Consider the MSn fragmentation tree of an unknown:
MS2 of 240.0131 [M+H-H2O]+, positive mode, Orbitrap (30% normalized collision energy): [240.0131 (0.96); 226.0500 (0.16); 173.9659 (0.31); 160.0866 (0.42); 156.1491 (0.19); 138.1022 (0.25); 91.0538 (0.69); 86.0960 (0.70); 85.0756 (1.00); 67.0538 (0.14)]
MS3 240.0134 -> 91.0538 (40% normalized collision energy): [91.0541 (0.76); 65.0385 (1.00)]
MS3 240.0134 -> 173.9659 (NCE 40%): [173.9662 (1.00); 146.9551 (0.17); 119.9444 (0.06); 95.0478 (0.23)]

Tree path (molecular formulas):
C9H11BrN3+ -(C5H6)-> C4H5BrN3+
Q: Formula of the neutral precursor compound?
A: C9H12BrN3O
Q: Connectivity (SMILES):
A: OC1(CNc2ncncc2Br)CCC1
